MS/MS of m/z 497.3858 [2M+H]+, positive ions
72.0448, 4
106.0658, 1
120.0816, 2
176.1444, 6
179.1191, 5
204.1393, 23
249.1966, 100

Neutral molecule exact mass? 248.1889
Provide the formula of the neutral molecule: C15H24N2O
Annotate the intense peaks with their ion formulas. 249.1966 C15H25N2O+, 204.1393 C13H18NO+, 176.1444 C12H18N+
Report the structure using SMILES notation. Cc1c(NCC(C)(C)C)cccc1C(=O)N(C)C
Which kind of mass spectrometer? Bruker timsTOF Pro 2
Which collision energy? 20/40/60 eV combined
Collision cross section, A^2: 230.9
